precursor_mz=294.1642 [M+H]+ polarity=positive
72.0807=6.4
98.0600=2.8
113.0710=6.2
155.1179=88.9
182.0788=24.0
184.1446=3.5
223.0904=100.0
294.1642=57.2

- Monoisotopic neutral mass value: 293.1562
- What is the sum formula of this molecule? C15H23N3OS
- Formula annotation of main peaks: 223.0904 C11H15N2OS+, 184.1446 C9H18N3O+, 155.1179 C8H15N2O+, 113.0710 C5H9N2O+, 72.0807 C4H10N+
- From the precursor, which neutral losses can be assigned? C4H9N (pyrrolidine) to 223.0904
- Please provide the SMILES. CC(CNC(=O)N1CCCC1)N1CCc2sccc2C1
- Instrument: Orbitrap ID-X
- Which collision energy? NCE 20%
